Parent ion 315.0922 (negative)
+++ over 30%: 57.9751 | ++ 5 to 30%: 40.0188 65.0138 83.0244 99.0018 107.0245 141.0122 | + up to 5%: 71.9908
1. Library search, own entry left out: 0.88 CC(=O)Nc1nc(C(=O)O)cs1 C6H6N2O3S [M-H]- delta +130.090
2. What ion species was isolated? [M-H]-
3. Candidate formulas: C15H16N4O2S (+0.3 ppm), C11H21FO7S (+0.9 ppm), C10H17ClN8S (+3.0 ppm); 29 CHNOPSFCl formulas within 5 ppm
4. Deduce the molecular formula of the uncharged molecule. C15H16N4O2S
5. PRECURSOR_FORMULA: C15H15N4O2S-
6. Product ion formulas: 141.0122 C5H5N2OS-; 99.0018 C3H3N2S-; 40.0188 C2H2N-
7. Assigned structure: CC(=O)Nc1nc(C(=O)Nc2ccc3c(c2)N(C)CC3)cs1
8. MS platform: Orbitrap ID-X
9. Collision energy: NCE 45%
